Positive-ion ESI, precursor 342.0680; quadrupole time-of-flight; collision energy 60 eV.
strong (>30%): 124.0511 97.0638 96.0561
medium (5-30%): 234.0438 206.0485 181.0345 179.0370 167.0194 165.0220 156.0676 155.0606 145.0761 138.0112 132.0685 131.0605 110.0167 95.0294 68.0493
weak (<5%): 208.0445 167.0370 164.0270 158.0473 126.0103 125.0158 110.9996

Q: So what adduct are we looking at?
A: [M+H]+
Q: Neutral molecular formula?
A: C14H16ClN3O3S
Q: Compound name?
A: N-[1-(3-chlorophenyl)-3-methyl-1H-pyrazol-5-yl]-2-(ethanesulfonyl)acetamide
Q: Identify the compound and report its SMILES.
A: CCS(=O)(=O)CC(=O)Nc1cc(C)nn1-c1cccc(Cl)c1
